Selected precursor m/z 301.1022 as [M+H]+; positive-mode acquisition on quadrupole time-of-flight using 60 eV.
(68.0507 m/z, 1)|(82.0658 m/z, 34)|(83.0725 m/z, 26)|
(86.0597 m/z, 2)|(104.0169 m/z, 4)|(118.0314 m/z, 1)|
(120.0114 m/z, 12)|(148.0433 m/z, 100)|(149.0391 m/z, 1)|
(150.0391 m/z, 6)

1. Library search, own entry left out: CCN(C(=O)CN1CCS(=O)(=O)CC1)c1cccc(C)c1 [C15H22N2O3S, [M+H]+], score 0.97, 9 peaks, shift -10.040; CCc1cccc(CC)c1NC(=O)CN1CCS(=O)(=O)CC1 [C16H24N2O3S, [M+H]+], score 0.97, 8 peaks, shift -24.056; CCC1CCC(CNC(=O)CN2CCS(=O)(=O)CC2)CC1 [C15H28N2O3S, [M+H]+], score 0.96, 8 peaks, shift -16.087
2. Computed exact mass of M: 300.0944
3. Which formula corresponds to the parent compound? C13H17FN2O3S
4. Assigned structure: Cc1ccc(NC(=O)CN2CCS(=O)(=O)CC2)cc1F
